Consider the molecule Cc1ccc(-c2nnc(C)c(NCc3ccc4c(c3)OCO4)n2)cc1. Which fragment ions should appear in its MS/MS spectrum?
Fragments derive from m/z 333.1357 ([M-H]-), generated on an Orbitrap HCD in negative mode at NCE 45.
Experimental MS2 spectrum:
      Ion m/z    Height [%]    annotation
-----------------------------------------
      199.098           100     C11H11N4-
      333.134            54   C19H17N4O2-
       93.034            29        C6H5O-
      305.140            18    C18H17N4O-
      121.029            14       C7H5O2-
      120.045            10       C7H6NO-
      303.124             9    C18H15N4O-
       40.006             6
      304.132             6    C18H16N4O-
      172.087             6     C10H10N3-
      209.082             4      C12H9N4-
       82.040             4
